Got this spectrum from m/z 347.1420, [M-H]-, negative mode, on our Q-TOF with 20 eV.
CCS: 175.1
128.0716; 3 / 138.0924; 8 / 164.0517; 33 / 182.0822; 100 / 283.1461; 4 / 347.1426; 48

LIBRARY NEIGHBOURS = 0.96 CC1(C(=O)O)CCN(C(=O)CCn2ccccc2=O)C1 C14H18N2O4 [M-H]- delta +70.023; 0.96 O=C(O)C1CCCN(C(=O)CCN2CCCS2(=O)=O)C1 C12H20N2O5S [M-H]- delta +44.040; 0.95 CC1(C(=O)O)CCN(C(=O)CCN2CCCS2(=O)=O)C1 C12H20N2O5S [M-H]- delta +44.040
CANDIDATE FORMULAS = C18H21FN2O4 (+2.1 ppm), C14H25F4O3P (+4.4 ppm), C9H20F4N8S (+7.2 ppm); 69 CHNOPSFCl formulas within 10 ppm
FORMULA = C18H21FN2O4
SMILES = O=C(O)C1CCCN(C(=O)CCN2C(=O)CCc3cc(F)ccc32)C1
